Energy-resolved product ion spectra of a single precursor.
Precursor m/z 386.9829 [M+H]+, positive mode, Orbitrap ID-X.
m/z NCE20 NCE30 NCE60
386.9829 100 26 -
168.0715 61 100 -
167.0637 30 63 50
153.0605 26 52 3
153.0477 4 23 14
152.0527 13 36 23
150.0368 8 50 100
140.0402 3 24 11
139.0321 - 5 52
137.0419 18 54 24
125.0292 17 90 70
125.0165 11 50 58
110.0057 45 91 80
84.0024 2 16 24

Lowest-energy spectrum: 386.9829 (C14H16BrN2O2S2+) on top. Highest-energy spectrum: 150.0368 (C8H8NS+) on top.
- Molecular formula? C14H15BrN2O2S2
- SMILES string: c1cc(Br)ccc1S(=O)(=O)NN=C(c1cccs1)C(C)C
- Name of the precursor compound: 4-bromo-N'-[2-methyl-1-(2-thienyl)propylidene]benzenesulfonohydrazide
